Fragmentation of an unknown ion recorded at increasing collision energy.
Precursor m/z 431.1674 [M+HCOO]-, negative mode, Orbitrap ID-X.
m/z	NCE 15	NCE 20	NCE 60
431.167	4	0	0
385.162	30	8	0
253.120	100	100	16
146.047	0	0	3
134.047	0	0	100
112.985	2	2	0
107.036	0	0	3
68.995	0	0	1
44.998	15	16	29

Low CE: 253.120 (C13H13N6-) most intense. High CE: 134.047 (C5H4N5-) most intense.
{"fragments": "385.162 C18H21N6O4-, 253.120 C13H13N6-, 134.047 C5H4N5-", "formula": "C18H22N6O4", "class": "Nucleosides, nucleotides, and analogues / Purine nucleosides", "smiles": "Nc1ccc(CCNc2ncnc3c2ncn3C2OC(CO)C(O)C2O)cc1", "name": "APNEA"}
